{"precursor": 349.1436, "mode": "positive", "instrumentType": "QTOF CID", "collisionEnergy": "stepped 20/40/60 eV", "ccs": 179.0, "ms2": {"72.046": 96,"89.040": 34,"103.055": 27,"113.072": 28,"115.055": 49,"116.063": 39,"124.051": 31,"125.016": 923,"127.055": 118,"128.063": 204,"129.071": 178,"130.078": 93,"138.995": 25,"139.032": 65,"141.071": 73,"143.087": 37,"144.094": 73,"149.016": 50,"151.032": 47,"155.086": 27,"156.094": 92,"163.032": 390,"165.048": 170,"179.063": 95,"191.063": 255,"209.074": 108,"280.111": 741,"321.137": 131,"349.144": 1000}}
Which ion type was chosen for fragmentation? [M+H]+. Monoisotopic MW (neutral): 348.1353. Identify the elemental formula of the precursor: C17H22ClN4O2+. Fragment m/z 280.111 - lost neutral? C2H3N3. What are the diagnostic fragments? 125.016 = chlorobenzyl. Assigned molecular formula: C17H21ClN4O2. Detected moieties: amide, benzene ring, aryl chloride. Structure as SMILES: O=C(CCn1ccnn1)NCC1(c2cccc(Cl)c2)CCOCC1. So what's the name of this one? N-{[4-(3-chlorophenyl)oxan-4-yl]methyl}-3-(1H-1,2,3-triazol-1-yl)propanamide.
